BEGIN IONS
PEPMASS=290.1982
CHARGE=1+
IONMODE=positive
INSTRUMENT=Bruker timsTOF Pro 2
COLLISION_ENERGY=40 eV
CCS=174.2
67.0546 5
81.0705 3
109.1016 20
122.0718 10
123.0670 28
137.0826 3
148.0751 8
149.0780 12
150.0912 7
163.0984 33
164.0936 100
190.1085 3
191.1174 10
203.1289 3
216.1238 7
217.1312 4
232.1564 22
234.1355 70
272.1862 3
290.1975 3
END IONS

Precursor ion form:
[M+H]+
Anyone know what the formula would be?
C15H23N5O
Structure, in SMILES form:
C1C(Nc2cc(CC)nc3ncnn23)C(C)(C)OC1(C)C
